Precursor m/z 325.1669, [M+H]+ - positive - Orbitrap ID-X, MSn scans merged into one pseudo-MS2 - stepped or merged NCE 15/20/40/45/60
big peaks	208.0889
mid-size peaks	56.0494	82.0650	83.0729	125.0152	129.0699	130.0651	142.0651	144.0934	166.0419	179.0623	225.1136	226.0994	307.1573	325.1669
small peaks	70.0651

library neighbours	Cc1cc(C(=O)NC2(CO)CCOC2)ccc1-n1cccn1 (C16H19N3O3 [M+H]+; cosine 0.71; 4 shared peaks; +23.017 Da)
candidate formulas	C13H23F3N4S (+0.2 ppm), C15H29FO2S2 (+1.0 ppm), C17H25ClN2O2 (-2.6 ppm), C14H25FO7 (+3.7 ppm), C10H25ClN8S (-4.7 ppm); 17 CHNOPSFCl formulas within 5 ppm
formula	C17H25ClN2O2
precursor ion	C17H26ClN2O2+
fragments	307.1573 C17H24ClN2O+; 208.0889 C12H15ClN+; 179.0623 C11H12Cl+; 166.0419 C9H9ClN+; 129.0699 C10H9+; 125.0152 C7H6Cl+; 83.0729 C5H9N+; 56.0494 C3H6N+
diagnostic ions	125.0152 = chlorobenzyl
smiles	OC(c1ccc(Cl)cc1)C1CCN(C(=O)NCC(C)C)CC1
